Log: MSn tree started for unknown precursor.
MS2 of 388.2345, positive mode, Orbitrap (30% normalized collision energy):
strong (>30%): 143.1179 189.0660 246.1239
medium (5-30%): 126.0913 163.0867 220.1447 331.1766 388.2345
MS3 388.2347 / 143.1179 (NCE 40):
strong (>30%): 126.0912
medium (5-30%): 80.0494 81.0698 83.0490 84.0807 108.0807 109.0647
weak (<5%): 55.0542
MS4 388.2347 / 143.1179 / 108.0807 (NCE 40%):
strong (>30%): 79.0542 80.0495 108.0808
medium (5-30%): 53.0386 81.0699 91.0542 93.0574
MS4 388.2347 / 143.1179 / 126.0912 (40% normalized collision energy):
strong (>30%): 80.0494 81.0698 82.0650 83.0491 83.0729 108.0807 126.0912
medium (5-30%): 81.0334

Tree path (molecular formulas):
C20H30N5O3+, minus C13H15N3O2 gives C7H15N2O+, minus H5NO gives C7H10N+
C20H30N5O3+, minus C13H15N3O2 gives C7H15N2O+, minus H3N gives C7H12NO+
Adduct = [M+H]+
Formula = C20H29N5O3
Smiles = Cn1cncc1C1C(C(=O)N2CCCC(CC(N)=O)C2)CCC(=O)N1C1CC1
